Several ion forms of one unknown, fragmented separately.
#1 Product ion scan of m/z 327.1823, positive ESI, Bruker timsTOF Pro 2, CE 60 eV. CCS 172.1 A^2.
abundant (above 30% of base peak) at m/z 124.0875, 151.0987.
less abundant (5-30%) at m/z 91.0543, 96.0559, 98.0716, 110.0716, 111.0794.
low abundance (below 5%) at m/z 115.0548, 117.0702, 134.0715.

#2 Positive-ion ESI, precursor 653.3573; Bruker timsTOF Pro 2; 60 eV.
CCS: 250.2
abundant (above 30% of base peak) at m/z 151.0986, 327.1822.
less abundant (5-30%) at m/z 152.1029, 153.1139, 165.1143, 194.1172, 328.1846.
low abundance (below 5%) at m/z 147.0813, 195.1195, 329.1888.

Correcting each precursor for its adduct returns 326.1750 from 327.1823 as [M+H]+, 326.1750 from 653.3573 as [2M+H]+.
1. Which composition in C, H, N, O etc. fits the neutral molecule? C18H22N4O2
2. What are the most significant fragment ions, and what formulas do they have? from the [2M+H]+ precursor, 327.1822 C18H23N4O2+; 165.1143 C8H13N4+; 153.1139 C7H13N4+; 151.0986 C7H11N4+; 147.0813 C10H11O+
3. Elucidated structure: CCc1nnc2n1CCN(C(=O)COc1ccc3c(c1)CCC3)C2
